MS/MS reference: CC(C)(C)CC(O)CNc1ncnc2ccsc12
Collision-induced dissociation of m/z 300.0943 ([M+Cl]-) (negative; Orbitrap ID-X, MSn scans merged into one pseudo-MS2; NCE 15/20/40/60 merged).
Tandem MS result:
(264.117, 1.00) C13H18N3OS-|(135.002, 0.28) C6H3N2S-|(300.094, 0.24)|(150.013, 0.19) C6H4N3S-|(137.018, 0.17) C6H5N2S-|(164.029, 0.15) C7H6N3S-
